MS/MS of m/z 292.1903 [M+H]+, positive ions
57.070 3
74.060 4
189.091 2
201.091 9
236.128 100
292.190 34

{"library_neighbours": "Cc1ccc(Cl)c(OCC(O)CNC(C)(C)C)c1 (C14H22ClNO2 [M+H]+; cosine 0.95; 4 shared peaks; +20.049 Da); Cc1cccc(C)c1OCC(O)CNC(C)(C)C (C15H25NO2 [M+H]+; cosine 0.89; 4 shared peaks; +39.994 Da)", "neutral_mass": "291.1834", "candidate_formulas": "C15H27F2NS (-0.7 ppm), C17H25NO3 (-1.4 ppm), C12H26ClN5O (+1.5 ppm), C11H26N5O2P (+2.1 ppm); 6 CHNOPSFCl formulas within 5 ppm", "formula": "C17H25NO3", "smiles": "CC(C)(C)NCC(O)COc1cccc2c1CCCC2=O", "name": "Levobunolol", "instrument": "Orbitrap ID-X", "collision_energy": "NCE 20"}
